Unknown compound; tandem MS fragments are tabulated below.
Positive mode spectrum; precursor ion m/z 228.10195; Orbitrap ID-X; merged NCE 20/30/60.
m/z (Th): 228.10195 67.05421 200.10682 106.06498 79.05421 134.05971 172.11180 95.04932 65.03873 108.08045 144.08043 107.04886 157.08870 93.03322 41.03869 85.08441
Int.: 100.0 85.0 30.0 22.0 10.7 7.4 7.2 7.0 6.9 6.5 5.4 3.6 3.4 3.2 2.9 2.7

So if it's [M+H-H2O]+, the molecule itself is 228.10195 + 17.0033 = 245.1052 Da.
We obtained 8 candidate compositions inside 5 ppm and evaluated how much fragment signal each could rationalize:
C14H15NO3 +0.2 ppm, 99%
C8H16N5O2P +4.4 ppm, 80%
C11H16FNO4 -4.5 ppm, 76%
The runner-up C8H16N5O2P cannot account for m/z 172.11180, which C14H15NO3 explains as C12H14N+.
Going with C14H15NO3 here - most fragments fit it, +0.2 ppm off, RDBE 8.
How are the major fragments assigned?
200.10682 C13H14NO+, loss of carbon monoxide (CO)
172.11180 C12H14N+, loss of C2O2
134.05971 C8H8NO+, loss of C6H6O
106.06498 C7H8N+, loss of C7H6O2
95.04932 C6H7O+, loss of C8H7NO
79.05421 C6H7+, loss of C8H7NO2
67.05421 C5H7+, loss of C9H7NO2
Assigned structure C(=O)(Nc1ccc(C)c(C(=O)O)c1)C1CC=CC1; molecular formula C14H15NO3.
